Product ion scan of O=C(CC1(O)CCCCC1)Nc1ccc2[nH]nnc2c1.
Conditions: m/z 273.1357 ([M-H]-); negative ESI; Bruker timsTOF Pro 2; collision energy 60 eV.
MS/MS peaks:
strong (>30%): 133.0522
medium (5-30%): 104.0383 132.0436
weak (<5%): 64.0196 65.0148
Collision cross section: 168.8
